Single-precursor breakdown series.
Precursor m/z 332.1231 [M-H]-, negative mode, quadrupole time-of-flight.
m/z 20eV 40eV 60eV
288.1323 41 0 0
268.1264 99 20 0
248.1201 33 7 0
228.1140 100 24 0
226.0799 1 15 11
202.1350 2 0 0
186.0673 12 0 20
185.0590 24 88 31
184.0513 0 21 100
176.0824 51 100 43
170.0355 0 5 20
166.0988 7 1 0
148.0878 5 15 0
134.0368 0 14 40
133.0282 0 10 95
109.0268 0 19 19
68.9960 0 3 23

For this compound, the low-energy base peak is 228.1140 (C13H14N3O-) and the high-energy base peak is 184.0513 (C10H6N3O-).
What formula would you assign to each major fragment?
288.1323 C13H17F3N3O-, 268.1264 C13H16F2N3O-, 248.1201 C13H15FN3O-, 228.1140 C13H14N3O-, 226.0799 C10H10F2N3O-, 186.0673 C10H8N3O-, 184.0513 C10H6N3O-, 176.0824 C9H10N3O-
Neutral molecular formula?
C14H18F3N3O3
Proposed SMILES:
O=C(c1cnn(C(C)C)c1C)N1CCC(C(=O)O)(C(F)(F)F)C1
